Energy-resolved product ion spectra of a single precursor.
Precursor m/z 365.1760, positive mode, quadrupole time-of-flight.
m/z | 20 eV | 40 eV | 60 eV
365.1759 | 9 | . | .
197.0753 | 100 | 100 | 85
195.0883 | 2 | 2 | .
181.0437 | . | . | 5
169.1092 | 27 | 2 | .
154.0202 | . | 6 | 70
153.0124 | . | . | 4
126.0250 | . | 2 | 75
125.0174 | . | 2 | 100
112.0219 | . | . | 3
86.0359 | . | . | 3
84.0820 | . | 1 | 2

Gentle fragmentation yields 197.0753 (C9H13N2OS+) as the main ion, while stronger fragmentation makes 125.0174 (C5H5N2S+) the main ion.
By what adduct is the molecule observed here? [M+H]+
What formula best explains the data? C16H24N6O2S
Suggested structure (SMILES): Cc1nc(CC(C)C)c(NC(=O)N2CCC(n3cn[nH]c3=O)CC2)s1
